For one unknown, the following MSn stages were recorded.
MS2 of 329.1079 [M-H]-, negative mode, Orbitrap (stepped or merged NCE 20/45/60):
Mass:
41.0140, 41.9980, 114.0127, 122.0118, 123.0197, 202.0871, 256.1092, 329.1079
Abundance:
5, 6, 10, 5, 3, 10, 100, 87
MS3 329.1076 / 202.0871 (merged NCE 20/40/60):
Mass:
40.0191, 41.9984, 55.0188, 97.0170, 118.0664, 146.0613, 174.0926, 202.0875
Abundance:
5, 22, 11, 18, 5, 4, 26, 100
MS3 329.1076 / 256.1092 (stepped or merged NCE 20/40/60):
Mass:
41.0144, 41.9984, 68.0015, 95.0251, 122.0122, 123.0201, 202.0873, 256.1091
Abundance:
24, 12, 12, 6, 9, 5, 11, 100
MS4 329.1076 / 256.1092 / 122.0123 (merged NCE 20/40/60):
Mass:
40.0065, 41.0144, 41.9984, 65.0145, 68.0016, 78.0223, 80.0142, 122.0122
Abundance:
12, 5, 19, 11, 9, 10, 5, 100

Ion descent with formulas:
C16H17N4O2S-, minus C4H5N3S gives C12H12NO2-
Proposed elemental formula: C16H18N4O2S
Propose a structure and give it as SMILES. Cc1nnc(NC(=O)C2CC(=O)N(C(C)c3ccccc3)C2)s1
Identify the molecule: N-(5-methyl-1,3,4-thiadiazol-2-yl)-5-oxo-1-(1-phenylethyl)pyrrolidine-3-carboxamide
